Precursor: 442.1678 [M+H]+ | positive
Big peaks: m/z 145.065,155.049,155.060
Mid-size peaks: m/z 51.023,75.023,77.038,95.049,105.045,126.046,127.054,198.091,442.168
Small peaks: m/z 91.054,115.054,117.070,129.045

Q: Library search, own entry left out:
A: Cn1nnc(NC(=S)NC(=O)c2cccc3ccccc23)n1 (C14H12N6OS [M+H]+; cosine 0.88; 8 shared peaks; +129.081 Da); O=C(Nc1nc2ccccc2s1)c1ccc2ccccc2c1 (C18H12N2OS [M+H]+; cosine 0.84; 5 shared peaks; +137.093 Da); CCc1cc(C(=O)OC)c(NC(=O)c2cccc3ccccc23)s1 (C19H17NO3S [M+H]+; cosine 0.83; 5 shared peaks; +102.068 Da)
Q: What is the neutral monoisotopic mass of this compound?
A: 441.1601
Q: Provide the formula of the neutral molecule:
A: C25H20FN5O2
Q: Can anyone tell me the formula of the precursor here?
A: C25H21FN5O2+
Q: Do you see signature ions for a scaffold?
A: 91.054 = benzyl/tropylium, 77.038 = phenyl
Q: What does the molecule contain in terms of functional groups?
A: amide, benzene ring, pyrazole, pyrimidine, aryl fluoride
Q: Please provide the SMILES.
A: O=C(NCCn1ncc2c(=O)n(Cc3ccc(F)cc3)cnc21)c1cccc2ccccc12
Q: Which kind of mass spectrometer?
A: Orbitrap ID-X, MSn scans merged into one pseudo-MS2
Q: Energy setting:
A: NCE 20/30/40/60 merged
